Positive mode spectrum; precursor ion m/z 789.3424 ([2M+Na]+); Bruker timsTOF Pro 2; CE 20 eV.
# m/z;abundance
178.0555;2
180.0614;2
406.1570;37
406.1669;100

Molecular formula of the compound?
C20H22FN5O2
